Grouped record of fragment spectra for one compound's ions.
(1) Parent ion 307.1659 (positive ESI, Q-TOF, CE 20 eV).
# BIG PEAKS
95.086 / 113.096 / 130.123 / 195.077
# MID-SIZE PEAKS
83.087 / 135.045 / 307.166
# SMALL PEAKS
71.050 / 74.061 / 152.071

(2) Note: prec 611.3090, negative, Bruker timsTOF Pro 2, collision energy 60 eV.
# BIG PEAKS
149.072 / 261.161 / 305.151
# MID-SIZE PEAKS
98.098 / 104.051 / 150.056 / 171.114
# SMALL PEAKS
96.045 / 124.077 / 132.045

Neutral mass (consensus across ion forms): 306.1586 from 307.1659 as [M+H]+; 306.1581 from 611.3090 as [2M-H]-
FORMULA	C16H22N2O4
FRAGMENTS	from the [M+H]+ precursor, 195.077 C9H11N2O3+, 135.045 C8H7O2+, 130.123 C7H16NO+, 113.096 C7H13O+, 95.086 C7H11+
SMILES	C1(CC)CC(NC(=O)NCc2ccc(C(=O)O)cc2)CCO1
